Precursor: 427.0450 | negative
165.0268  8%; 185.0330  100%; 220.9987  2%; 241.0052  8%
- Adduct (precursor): [M-H]-
- Chemical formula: C18H10F6N4S
- Chemical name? Antitumor Compound 1
- Best-matching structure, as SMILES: FC(F)(F)c1ccc(Nc2nc(-c3c(C(F)(F)F)nc4ccccn34)cs2)cc1
- Which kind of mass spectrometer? Orbitrap ID-X
- Which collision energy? NCE 60%
